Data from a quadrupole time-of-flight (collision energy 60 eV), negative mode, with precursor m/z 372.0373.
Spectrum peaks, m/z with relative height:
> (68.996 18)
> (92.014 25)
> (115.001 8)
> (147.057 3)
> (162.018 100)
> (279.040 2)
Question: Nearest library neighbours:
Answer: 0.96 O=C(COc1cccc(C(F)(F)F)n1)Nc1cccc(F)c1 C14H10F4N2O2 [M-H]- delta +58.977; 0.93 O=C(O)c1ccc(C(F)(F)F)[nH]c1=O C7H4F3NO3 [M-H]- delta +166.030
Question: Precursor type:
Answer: [M-H]-
Question: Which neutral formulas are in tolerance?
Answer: C16H15ClF2NO3P (-0.1 ppm), C15H11ClF3N3O3 (+1.3 ppm), C12H17F2NO6S2 (-5.3 ppm), C11H16ClNO11 (+9.1 ppm); 160 CHNOPSFCl formulas within 10 ppm
Question: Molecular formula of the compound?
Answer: C15H11ClF3N3O3
Question: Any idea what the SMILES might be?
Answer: CNC(=O)c1cc(NC(=O)c2ccc(C(F)(F)F)[nH]c2=O)ccc1Cl
Question: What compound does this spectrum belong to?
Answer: N-[4-chloro-3-(methylcarbamoyl)phenyl]-2-oxo-6-(trifluoromethyl)-1,2-dihydropyridine-3-carboxamide
